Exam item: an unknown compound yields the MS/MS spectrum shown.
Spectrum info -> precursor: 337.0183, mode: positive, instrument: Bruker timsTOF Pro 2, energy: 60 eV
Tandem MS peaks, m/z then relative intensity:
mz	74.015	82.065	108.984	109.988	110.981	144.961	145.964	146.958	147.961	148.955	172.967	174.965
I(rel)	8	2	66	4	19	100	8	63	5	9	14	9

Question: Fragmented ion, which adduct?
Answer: [M+H]+
Question: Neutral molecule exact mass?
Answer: 336.0102
Question: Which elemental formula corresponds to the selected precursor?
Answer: C12H15Cl2N2O3S+
Question: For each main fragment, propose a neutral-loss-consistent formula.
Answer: 144.961 C6H3Cl2+; 108.984 C6H2Cl+; 74.015 C6H2+
Question: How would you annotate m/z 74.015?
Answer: C6H2+
Question: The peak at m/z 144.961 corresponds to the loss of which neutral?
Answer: C6H12N2O3S
Question: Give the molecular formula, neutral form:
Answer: C12H14Cl2N2O3S
Question: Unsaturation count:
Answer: 6
Question: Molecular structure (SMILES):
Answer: CC1CN(S(=O)(=O)c2ccc(Cl)c(Cl)c2)CC1C(N)=O
